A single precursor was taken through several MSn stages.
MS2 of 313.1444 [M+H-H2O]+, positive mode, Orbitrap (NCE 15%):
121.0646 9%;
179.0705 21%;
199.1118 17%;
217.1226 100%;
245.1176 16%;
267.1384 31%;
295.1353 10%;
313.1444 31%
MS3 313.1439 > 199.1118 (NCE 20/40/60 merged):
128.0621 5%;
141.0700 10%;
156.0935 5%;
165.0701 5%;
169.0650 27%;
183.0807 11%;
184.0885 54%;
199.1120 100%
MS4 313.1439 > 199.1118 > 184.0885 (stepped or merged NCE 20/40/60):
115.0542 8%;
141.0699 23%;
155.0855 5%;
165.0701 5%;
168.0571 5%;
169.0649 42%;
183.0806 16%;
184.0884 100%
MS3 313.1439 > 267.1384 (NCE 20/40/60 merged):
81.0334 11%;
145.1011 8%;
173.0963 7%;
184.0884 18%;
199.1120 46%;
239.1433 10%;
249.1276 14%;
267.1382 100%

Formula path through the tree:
C19H21O4+ -(C5H6O3)-> C14H15O+ -(CH3)-> C13H12O+
C19H21O4+ -(CH2O2)-> C18H19O2+
Which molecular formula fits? C19H22O5. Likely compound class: Lipids and lipid-like molecules > Prenol lipids > Terpene lactones. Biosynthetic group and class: Terpenoids / Diterpenoids. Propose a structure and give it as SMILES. CC1=CC(=O)CC2C1(O)CCC(C)C21CC(c2ccoc2)OC1=O. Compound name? 5'-(furan-3-yl)-4a-hydroxy-4,7-dimethylspiro[5,6,7,8a-tetrahydro-1H-naphthalene-8,3'-oxolane]-2,2'-dione.
